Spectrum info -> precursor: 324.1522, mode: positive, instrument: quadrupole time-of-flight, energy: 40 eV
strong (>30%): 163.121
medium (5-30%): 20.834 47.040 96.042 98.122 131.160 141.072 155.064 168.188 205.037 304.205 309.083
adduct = [M+H]+
formula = C16H19F2N3O2
precursor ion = C16H20F2N3O2+
smiles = n1(C(F)F)nccc1C(=O)N1CCCCC1c1ccc(CC)o1
